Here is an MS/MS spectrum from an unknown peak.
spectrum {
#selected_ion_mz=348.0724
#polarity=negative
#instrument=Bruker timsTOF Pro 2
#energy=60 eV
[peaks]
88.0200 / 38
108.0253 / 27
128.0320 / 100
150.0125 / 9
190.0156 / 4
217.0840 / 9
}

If [M-H]- is correct, the neutral compound is 348.0724 + 1.0073 = 349.0797 Da.
Elemental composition C17H14ClF2N3O (+0.9 ppm, RDBE 11), picked from 99 formulas within 10 ppm.
Product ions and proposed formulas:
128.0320 C6H4F2N-, loss of C11H9ClN2O
108.0253 C6H3FN-, loss of C11H10ClFN2O
88.0200 C3H3FNO-, loss of C14H10ClFN2
Suggested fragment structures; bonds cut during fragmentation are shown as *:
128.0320 *C(F)(F)c1cccnc1
Candidate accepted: O=C(NCCc1c[nH]c2c(Cl)cccc12)C(F)(F)c1cccnc1, C17H14ClF2N3O.
